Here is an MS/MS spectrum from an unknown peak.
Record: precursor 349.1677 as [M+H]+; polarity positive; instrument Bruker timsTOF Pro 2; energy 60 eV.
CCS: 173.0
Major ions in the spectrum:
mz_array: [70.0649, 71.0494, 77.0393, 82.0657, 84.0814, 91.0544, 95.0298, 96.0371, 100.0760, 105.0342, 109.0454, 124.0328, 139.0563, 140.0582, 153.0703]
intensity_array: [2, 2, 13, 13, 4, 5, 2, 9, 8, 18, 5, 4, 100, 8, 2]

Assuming [M+H]+, subtracting the adduct gives 349.1677 - 1.0073 = 348.1604 Da for the neutral.
Tolerance 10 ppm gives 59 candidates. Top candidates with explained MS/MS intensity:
C10H21FN10OS -0.1 ppm, 100%
C17H21FN4O3 +1.9 ppm, 100%
C10H18F2N10O2 +6.3 ppm, 100%
Fragment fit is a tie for C17H21FN4O3 and C10H18F2N10O2. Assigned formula C17H21FN4O3 (+1.9 ppm, RDBE 9).
Annotated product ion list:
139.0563 C8H8FO+, loss of C9H14N4O2
109.0454 C7H6F+, loss of C10H16N4O3; fluorobenzyl
100.0760 C5H10NO+, loss of C12H12FN3O2
96.0371 C6H5F+, loss of C11H17N4O3
91.0544 C7H7+, loss of C10H15FN4O3; benzyl/tropylium
84.0814 C5H10N+, loss of C12H12FN3O3
82.0657 C5H8N+, loss of C12H14FN3O3
Proposed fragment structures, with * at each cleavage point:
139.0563 *Cc1ccc(OC)c(F)c1
109.0454 *Cc1ccc(*)c(F)c1
100.0760 *CC1(O)CCN(*)C1
96.0371 *c1ccc(*)c(F)c1
Conclusion: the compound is COc1ccc(CCC(=O)N2CCC(O)(Cn3ccnn3)C2)cc1F, formula C17H21FN4O3.
The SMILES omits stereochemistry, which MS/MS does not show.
